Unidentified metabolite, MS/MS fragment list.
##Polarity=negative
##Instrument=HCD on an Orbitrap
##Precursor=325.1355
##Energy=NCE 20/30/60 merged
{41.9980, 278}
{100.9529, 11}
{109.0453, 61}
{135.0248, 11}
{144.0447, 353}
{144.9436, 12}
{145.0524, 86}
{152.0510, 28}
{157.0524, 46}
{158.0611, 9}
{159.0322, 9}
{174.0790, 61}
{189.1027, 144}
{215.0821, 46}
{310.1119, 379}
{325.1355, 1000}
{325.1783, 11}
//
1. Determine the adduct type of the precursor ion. [M-H]-
2. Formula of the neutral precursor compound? C19H19FN2O2
3. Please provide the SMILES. c1c(OC)ccc2[nH]cc(CCNC(=O)Cc3ccc(F)cc3)c12
